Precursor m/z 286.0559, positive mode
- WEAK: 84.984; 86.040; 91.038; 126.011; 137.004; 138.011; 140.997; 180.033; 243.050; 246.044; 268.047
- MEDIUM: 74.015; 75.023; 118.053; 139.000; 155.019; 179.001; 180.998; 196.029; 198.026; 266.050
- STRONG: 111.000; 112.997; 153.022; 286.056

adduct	[M+H]+
neutral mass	285.0480
candidate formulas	C11H11NO8 (+0.6 ppm), C12H10ClF2N3O (+2.0 ppm), C6H11F4NO7 (+5.1 ppm), C15H9ClFN3 (+6.0 ppm); 39 CHNOPSFCl formulas within 10 ppm
formula	C12H10ClF2N3O
fragments	266.050 C12H10ClFN3O+; 246.044 C12H9ClN3O+; 179.001 C8H4ClN2O+; 153.022 C7H6ClN2+; 118.053 C7H6N2+; 111.000 C6H4Cl+; 75.023 C6H3+
smiles	c1(-c2nnc(NC3CC(F)(F)C3)o2)cccc(Cl)c1
name	5-(3-chlorophenyl)-N-(3,3-difluorocyclobutyl)-1,3,4-oxadiazol-2-amine
instrument	Bruker timsTOF Pro 2
collision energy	stepped 20/40/60 eV
ccs	165.0
